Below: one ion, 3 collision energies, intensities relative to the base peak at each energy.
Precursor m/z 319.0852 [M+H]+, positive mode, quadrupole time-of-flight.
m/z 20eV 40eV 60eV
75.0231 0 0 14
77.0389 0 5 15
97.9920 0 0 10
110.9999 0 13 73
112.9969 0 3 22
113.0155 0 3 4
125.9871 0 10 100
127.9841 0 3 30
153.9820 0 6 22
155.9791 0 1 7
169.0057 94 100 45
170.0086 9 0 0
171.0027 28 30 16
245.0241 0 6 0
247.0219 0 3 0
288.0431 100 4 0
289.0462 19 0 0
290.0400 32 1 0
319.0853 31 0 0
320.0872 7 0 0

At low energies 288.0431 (C15H11ClNO3+) dominates the spectrum; 125.9871 (C6H3ClO+) does so at high energies.
Main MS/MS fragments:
288.0431 C15H11ClNO3+; 169.0057 C8H6ClO2+; 153.9820 C7H3ClO2+; 125.9871 C6H3ClO+; 110.9999 C6H4Cl+; 97.9920 C5H3Cl+; 77.0389 C6H5+; 75.0231 C6H3+
Assigned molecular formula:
C16H15ClN2O3
Molecular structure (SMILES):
CNC(=O)c1cccc(NC(=O)c2cc(Cl)ccc2OC)c1
Library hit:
5-chloro-2-methoxy-N-[3-(methylcarbamoyl)phenyl]benzamide
